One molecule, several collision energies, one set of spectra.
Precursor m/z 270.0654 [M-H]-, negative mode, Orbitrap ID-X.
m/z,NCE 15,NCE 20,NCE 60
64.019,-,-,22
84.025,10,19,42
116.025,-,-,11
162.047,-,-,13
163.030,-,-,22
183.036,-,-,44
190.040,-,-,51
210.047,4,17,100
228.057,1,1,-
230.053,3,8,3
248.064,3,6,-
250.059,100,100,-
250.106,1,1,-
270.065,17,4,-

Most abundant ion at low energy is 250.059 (C12H7F3N3-); at high energy it is 210.047 (C12H5FN3-).
Annotated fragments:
250.059 C12H7F3N3-, 210.047 C12H5FN3-, 183.036 C11H4FN2-, 163.030 C11H3N2-, 162.047 C8H5FN3-, 84.025 C4H3FN-
So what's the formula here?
C12H9F4N3
Q: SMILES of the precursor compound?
Fc1ccc2ncnc(NC3CC3C(F)(F)F)c2c1
Can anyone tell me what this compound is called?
6-fluoro-N-[(1R,2R)-2-(trifluoromethyl)cyclopropyl]quinazolin-4-amine
